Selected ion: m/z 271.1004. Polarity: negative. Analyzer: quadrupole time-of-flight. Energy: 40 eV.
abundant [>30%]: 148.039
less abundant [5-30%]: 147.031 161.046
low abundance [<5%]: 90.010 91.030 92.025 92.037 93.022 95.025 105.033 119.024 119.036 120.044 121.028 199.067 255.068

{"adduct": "[M-H]-", "neutral_mass": "272.1073", "precursor_ion": "C14H12FN4O-", "formula": "C14H13FN4O", "rdbe": "10", "groups": "benzene ring, pyrimidine, aryl fluoride", "smiles": "Cc1cc(CNc2ncnc3onc(C)c23)ccc1F"}
